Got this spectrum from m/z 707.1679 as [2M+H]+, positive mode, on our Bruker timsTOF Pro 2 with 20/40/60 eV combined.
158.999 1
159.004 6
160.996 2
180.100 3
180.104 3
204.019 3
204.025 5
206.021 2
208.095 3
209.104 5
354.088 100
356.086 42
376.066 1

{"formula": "C15H16ClF4NO2", "fragments": "354.088 C15H17ClF4NO2+", "rdbe": "6", "smiles": "O=C(COc1ccc(F)cc1Cl)NC1CCCCC1C(F)(F)F"}
